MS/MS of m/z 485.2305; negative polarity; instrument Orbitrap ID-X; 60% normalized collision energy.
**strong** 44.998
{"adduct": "[M+HCOO]-", "candidate_formulas": "C26H28N6O (-0.4 ppm), C23H29FN6O2 (-3.0 ppm), C17H36N4O7S (+4.1 ppm); 53 CHNOPSFCl formulas within 5 ppm", "formula": "C26H28N6O", "smiles": "Cc1nnc2ccc(N3CCCN(C(=O)CC(c4ccccc4)c4ccccc4)CC3)nn12"}
